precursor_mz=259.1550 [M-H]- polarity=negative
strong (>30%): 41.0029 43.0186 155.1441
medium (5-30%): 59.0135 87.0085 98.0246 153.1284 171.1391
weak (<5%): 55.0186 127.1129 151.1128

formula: C13H24O5
fragments: 171.1391 C10H19O2-; 155.1441 C10H19O-; 153.1284 C10H17O-; 87.0085 C3H3O3-; 59.0135 C2H3O2-; 55.0186 C3H3O-; 43.0186 C2H3O-; 41.0029 C2HO-
diagnostic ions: 59.0135 = acetate or sugar cross-ring ion
class: Medium-chain hydroxy acids and derivatives
groups: carboxylic acid; alcohol; long alkyl chain
smiles: CCCCCCCCC(C(=O)O)C(O)CC(=O)O
name: 3-hydroxy-2-octylpentanedioic acid
instrument: Orbitrap ID-X
collision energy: 60% (normalized)
